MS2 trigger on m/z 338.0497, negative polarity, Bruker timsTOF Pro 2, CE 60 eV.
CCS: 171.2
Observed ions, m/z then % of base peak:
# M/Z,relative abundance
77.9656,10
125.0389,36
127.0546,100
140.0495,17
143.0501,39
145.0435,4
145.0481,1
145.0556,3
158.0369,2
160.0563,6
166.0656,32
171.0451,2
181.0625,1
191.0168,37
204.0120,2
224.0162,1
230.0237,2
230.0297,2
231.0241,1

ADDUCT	[M-H]-
FORMULA	C15H14FNO5S
GROUPS	carboxylic acid; sulfonamide; benzene ring; morpholine; aryl fluoride
SMILES	O=C(O)C1CN(S(=O)(=O)c2ccc3ccccc3c2F)CCO1
NAME	4-[(1-fluoronaphthalen-2-yl)sulfonyl]morpholine-2-carboxylic acid
